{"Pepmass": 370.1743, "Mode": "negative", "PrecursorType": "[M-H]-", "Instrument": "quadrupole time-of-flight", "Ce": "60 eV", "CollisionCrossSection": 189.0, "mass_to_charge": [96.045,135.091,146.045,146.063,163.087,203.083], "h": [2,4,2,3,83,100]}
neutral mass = 371.1821
precursor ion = C18H23F3N3O2-
fragments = 203.083 C11H11N2O2-; 163.087 C9H11N2O-; 135.091 C8H11N2-
formula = C18H24F3N3O2
rdbe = 7
groups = amide; tertiary amine; benzene ring; pyrrolidine; trifluoromethyl
smiles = CN(C)C(=O)c1cccc(NC(=O)CN2CCC(C(F)(F)F)C2(C)C)c1
